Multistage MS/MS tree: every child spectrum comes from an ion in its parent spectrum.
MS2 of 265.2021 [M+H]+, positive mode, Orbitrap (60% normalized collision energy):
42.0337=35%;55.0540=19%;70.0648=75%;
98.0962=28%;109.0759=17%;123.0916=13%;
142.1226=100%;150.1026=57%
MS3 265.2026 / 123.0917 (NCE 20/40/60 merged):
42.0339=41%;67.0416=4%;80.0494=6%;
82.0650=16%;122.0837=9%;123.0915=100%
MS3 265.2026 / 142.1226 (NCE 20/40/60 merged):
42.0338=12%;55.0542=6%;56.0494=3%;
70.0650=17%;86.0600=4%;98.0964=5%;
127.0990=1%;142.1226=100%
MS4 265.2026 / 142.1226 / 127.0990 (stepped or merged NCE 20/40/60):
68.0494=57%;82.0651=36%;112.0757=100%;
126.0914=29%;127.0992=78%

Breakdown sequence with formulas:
C14H25N4O+, minus C7H14N2O gives C7H11N2+
C14H25N4O+, minus C6H9N3 gives C8H16NO+, minus CH3 gives C7H13NO+
Empirical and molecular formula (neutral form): C14H24N4O. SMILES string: Cc1cc(NCCN2CCOC(C)(C)C2)nc(C)n1. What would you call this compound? N-[2-(2,2-dimethylmorpholin-4-yl)ethyl]-2,6-dimethylpyrimidin-4-amine.
